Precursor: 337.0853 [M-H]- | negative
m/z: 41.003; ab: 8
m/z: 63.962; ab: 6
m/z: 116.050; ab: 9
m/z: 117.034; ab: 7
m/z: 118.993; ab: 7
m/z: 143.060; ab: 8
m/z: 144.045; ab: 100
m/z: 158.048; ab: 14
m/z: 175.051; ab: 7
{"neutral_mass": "338.0936", "formula": "C15H18N2O5S", "fragments": "144.045 C9H6NO-; 116.050 C8H6N-; 63.962 O2S-; 41.003 C2HO-", "name": "methyl (2S)-3-methyl-2-(2-phenyl-1,3-oxazole-5-sulfonamido)butanoate", "smiles": "COC(=O)C(NS(=O)(=O)c1cnc(-c2ccccc2)o1)C(C)C", "instrument": "Orbitrap ID-X", "collision_energy": "60% (normalized)"}
